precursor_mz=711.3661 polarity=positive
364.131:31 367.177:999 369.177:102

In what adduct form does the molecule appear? [2M+Na]+. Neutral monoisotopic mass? 344.1882. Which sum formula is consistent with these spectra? C15H28N4O3S. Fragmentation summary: 367.177 C15H28N4NaO3S+. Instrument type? Bruker timsTOF Pro 2. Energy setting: 60 eV. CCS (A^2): 259.3.
